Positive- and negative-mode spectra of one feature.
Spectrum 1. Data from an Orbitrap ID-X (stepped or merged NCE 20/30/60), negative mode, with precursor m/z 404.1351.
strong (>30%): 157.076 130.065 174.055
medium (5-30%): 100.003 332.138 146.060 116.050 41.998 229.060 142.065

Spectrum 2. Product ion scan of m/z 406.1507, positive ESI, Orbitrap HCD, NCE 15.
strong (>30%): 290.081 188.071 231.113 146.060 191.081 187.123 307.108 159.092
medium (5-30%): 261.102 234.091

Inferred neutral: 405.1424 from 404.1351 as [M-H]-, 405.1434 from 406.1507 as [M+H]+
What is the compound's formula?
C21H19N5O4
What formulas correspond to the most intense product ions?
from the [M+H]+ precursor, 231.113 C13H15N2O2+; 188.071 C11H10NO2+; 187.123 C12H15N2+; 159.092 C10H11N2+
Connectivity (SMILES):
CC(C(=O)NC(Cc1c[nH]c2ccccc12)C(=O)O)n1nnc2ccccc2c1=O
